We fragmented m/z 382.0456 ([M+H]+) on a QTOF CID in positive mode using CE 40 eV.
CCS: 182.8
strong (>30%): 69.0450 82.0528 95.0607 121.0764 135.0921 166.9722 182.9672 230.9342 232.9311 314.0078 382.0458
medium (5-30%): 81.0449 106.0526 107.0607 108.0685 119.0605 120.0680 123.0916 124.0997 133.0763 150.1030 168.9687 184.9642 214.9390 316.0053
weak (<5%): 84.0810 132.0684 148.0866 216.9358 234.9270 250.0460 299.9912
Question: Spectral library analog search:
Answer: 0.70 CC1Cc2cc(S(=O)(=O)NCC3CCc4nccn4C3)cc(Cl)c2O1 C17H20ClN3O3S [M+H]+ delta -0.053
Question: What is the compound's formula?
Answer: C16H16ClN3O2S2
Question: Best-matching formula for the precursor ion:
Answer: C16H17ClN3O2S2+
Question: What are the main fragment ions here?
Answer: 314.0078 C13H13ClNO2S2+, 230.9342 C8H4ClO2S2+, 166.9722 C8H4ClS+, 135.0921 C8H11N2+, 121.0764 C7H9N2+, 95.0607 C5H7N2+, 82.0528 C4H6N2+, 69.0450 C3H5N2+
Question: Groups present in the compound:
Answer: sulfonamide, benzene ring, piperidine, thiophene, imidazole, aryl chloride
Question: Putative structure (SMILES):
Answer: c1sc2ccc(Cl)cc2c1S(=O)(=O)N1CCCCC1c1ncc[nH]1
Question: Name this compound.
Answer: 1-[(5-chloro-1-benzothiophen-3-yl)sulfonyl]-2-(1H-imidazol-2-yl)piperidine
